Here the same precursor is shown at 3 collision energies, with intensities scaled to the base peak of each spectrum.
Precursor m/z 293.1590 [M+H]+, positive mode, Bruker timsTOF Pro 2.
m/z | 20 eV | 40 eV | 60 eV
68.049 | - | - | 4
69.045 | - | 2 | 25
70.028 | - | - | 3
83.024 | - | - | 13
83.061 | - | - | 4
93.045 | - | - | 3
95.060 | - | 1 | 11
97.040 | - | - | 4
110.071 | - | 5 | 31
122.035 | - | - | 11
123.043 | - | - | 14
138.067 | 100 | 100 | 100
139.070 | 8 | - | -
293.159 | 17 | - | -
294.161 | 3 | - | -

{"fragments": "138.067 C6H8N3O+; 123.043 C5H6F3+; 122.035 C5H4N3O+; 110.071 C5H8N3+; 95.060 C5H7N2+", "formula": "C12H19F3N4O", "smiles": "CCCCN(CC(F)(F)F)C(=O)Nc1cc(C)nn1C"}
